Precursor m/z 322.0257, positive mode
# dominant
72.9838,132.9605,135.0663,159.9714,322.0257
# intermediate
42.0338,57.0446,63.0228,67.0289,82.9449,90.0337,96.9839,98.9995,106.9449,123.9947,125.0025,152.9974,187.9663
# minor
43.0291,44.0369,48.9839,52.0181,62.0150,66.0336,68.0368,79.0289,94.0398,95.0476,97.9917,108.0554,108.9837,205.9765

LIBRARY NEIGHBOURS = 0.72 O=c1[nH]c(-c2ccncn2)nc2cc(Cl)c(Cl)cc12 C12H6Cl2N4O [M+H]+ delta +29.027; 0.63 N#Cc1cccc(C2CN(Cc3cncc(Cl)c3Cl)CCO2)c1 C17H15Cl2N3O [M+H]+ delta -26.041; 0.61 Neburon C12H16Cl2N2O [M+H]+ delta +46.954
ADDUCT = [M+H]+
CANDIDATE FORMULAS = C13H9Cl2N5O (0.0 ppm), C8H14ClFNO7P (+1.2 ppm), C7H10ClF2N3O7 (+2.8 ppm), C9H10ClFN5O3P (-3.0 ppm); 44 CHNOPSFCl formulas within 5 ppm
FORMULA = C13H9Cl2N5O
SMILES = c12ccc(C(=O)Nc3cccc(Cl)c3Cl)nn1c(C)nn2
NAME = N-(2,3-Dichlorophenyl)-3-methyl-[1,2,4]triazolo[4,3-b]pyridazine-6-carboxamide
INSTRUMENT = Orbitrap ID-X, MSn scans merged into one pseudo-MS2
COLLISION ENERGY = merged NCE 20/40/45/60
